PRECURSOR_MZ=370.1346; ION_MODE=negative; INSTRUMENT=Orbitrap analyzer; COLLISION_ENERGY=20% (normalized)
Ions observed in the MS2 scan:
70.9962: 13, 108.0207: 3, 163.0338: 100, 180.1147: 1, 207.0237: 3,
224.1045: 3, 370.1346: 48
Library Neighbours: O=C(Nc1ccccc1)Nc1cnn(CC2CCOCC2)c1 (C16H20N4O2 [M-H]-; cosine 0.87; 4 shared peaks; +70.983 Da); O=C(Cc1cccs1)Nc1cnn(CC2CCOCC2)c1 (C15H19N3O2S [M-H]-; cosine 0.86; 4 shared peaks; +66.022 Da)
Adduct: [M-H]-
Formula: C18H21N5O2S
Fragments: 163.0338 C8H7N2S-; 108.0207 C4H2N3O-
Smiles: Cc1nc(-n2cccc2)sc1C(=O)Nc1cnn(CC2CCCCO2)c1
